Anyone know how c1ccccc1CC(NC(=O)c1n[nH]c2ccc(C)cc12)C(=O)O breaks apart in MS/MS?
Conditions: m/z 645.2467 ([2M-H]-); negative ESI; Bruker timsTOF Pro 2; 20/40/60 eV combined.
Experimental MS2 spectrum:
**big peaks** 278.132 [C17H16N3O-] 322.120 [C18H16N3O3-]
**mid-size peaks** 131.064 174.069 190.053 [C10H8NO3-]
**small peaks** 130.042 [C7H4N3-] 164.075
Ion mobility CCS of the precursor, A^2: 251.4
